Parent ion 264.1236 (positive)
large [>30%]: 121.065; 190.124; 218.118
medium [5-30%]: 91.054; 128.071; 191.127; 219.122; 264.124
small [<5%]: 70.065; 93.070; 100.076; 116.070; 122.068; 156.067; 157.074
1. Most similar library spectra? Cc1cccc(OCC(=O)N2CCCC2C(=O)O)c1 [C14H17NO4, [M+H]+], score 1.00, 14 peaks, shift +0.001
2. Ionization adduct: [M+H]+
3. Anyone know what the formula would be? C14H17NO4
4. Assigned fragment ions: 218.118 C13H16NO2+, 190.124 C12H16NO+, 156.067 C7H10NO3+, 128.071 C6H10NO2+, 121.065 C8H9O+, 100.076 C5H10NO+, 91.054 C7H7+, 70.065 C4H8N+
5. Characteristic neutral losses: CH2O2 (formic acid (or H2O + CO)) to 218.118
6. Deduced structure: Cc1ccc(OCC(=O)N2CCCC2C(=O)O)cc1
7. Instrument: Bruker timsTOF Pro 2
8. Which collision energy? 20 eV
